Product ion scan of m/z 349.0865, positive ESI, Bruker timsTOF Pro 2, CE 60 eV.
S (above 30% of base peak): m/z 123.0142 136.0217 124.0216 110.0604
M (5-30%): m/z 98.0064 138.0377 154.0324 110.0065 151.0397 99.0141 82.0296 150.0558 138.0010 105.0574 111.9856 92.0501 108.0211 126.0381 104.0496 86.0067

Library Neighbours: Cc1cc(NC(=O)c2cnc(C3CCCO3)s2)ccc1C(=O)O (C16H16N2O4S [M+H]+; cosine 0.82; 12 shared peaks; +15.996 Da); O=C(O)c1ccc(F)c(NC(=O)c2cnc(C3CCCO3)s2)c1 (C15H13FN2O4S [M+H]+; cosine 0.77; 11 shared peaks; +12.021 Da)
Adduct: [M+H]+
Candidate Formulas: C10H18F2N2O7S (-3.0 ppm), C16H16N2O5S (+3.5 ppm), C14H13FN6O2S (-3.6 ppm), C11H14ClF5N4O (+4.6 ppm); 112 CHNOPSFCl formulas within 10 ppm
Formula: C16H16N2O5S
Fragments: 154.0324 C7H8NOS+; 138.0377 C7H8NS+; 136.0217 C7H6NS+; 124.0216 C6H6NS+; 123.0142 C6H5NS+; 110.0604 C6H8NO+; 110.0065 C5H4NS+; 98.0064 C4H4NS+
Smiles: COc1cc(NC(=O)c2cnc(C3CCCO3)s2)ccc1C(=O)O
Name: 2-methoxy-4-[2-(oxolan-2-yl)-1,3-thiazole-5-amido]benzoic acid
